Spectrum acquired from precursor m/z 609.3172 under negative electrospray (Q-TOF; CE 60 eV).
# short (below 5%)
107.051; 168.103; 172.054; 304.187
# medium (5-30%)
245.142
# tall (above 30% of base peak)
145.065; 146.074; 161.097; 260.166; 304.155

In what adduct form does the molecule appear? [2M-H]-
State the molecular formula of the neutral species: C17H23NO4
State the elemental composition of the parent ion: C34H45N2O8-
Fragment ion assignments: 304.155 C17H22NO4-, 260.166 C16H22NO2-, 161.097 C11H13O-, 146.074 C10H10O-, 145.065 C10H9O-
SMILES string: CCCCN1C(=O)CCC(C(=O)O)C1c1ccc(OC)cc1
What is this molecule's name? 1-butyl-2-(4-methoxyphenyl)-6-oxopiperidine-3-carboxylic acid
